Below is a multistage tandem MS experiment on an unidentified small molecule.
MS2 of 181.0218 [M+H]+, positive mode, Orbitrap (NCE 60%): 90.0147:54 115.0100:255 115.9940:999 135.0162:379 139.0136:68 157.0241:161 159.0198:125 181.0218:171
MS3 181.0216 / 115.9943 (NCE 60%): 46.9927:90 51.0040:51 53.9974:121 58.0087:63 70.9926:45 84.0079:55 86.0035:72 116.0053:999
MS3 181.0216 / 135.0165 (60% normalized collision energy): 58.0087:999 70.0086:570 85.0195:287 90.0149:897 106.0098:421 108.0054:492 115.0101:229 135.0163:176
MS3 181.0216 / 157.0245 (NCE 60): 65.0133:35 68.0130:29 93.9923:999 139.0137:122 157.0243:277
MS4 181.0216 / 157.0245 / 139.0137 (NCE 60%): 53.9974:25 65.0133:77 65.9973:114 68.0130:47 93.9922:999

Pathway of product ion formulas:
C5H4F3N2O2+, minus CH2O2 gives C4H2F3N2+
FORMULA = C5H3F3N2O2
SMILES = O=C(O)c1nc[nH]c1C(F)(F)F
